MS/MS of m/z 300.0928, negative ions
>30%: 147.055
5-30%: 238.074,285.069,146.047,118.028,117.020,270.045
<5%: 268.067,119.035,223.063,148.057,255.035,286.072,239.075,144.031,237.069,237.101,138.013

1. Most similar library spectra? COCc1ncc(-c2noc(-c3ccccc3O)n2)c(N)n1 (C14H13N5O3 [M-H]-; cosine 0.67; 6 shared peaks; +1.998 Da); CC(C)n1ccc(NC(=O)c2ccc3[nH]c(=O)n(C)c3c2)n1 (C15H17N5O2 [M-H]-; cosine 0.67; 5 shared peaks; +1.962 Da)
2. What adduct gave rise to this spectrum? [M-H]-
3. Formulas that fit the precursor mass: C14H15N5OS (+1.1 ppm), C10H20FNO6S (+1.8 ppm), C15H16N3O2P (+6.9 ppm), C10H21ClFN3O2S (-8.7 ppm); 35 CHNOPSFCl formulas within 10 ppm
4. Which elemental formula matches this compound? C14H15N5OS
5. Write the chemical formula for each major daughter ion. 285.069 C13H11N5OS-; 270.045 C12H8N5OS-; 268.067 C13H10N5S-; 146.047 C6H4N5-; 117.020 C5HN4-
6. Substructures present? benzene ring, imidazole, pyrimidine
7. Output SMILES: CN(Cc1ccc(S(C)=O)cc1)c1ncnc2nc[nH]c12
8. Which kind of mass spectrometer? Bruker timsTOF Pro 2
9. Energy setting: 40 eV
10. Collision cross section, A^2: 174.7
